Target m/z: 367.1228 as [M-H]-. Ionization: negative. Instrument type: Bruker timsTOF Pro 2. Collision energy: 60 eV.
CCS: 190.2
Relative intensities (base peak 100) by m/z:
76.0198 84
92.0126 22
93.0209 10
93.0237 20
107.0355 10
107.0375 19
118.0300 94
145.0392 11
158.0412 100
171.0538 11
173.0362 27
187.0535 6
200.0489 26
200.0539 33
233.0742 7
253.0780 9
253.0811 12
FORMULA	C16H18F2N4O4
SMILES	Cc1noc(C2(NC(=O)c3ccc(OCC(F)F)nc3)CCOCC2)n1
NAME	6-(2,2-difluoroethoxy)-N-[4-(3-methyl-1,2,4-oxadiazol-5-yl)oxan-4-yl]pyridine-3-carboxamide
